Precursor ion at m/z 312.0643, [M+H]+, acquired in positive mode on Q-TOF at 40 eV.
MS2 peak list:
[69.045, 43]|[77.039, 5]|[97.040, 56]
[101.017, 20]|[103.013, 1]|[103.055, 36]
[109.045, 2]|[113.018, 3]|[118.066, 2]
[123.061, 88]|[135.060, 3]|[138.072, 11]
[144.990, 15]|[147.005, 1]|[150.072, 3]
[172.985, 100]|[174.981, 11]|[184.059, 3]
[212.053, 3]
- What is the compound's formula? C13H14FN3OS2
- Structure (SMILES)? Cc1nnc(SCC(=O)NCCc2ccccc2F)s1
